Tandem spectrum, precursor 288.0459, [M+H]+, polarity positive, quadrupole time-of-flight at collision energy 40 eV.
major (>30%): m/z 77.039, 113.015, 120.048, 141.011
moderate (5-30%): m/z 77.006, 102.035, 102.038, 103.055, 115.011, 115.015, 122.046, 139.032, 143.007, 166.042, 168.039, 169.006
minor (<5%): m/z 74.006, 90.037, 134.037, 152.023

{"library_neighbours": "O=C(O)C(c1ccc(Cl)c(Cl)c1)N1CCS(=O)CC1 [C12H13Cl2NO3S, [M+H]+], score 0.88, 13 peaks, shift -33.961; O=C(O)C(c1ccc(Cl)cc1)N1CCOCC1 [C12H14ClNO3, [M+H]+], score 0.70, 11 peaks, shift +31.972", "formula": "C12H14ClNO3S", "fragments": "166.042 C9H9ClN+; 141.011 C7H6ClO+; 120.048 C4H10NOS+; 113.015 C6H6Cl+; 77.039 C6H5+", "diagnostic_ions": "77.039 = phenyl", "groups": "carboxylic acid; tertiary amine; benzene ring; aryl chloride", "smiles": "OC(=O)C(c1cccc(Cl)c1)N1CCS(=O)CC1"}
